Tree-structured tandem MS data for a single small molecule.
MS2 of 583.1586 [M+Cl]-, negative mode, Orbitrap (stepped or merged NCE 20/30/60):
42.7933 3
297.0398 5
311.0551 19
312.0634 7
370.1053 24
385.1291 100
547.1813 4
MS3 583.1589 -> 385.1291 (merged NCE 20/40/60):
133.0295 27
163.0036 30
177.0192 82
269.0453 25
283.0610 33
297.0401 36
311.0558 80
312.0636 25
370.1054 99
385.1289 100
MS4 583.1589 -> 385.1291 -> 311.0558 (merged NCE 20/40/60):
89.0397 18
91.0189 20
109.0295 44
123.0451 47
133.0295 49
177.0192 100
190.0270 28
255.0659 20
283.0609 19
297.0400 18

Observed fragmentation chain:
C27H32ClO12- -(C6H11ClO5)-> C21H21O7- -(C4H10O)-> C17H11O6-
Formula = C27H32O12
Class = Flavonoids
Name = Maohuoside A
Smiles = COc1ccc(-c2oc3c(CCC(C)(C)O)c(OC4OC(CO)C(O)C(O)C4O)cc(O)c3c(=O)c2O)cc1
